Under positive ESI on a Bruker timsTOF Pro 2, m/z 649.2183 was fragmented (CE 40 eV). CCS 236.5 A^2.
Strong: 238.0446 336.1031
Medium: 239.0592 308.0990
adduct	[2M+Na]+
formula	C13H14F3N5O
smiles	Cc1nnnn1CC(=O)N(C)Cc1cccc(C(F)(F)F)c1
name	N-methyl-2-(5-methyl-1H-1,2,3,4-tetrazol-1-yl)-N-{[3-(trifluoromethyl)phenyl]methyl}acetamide
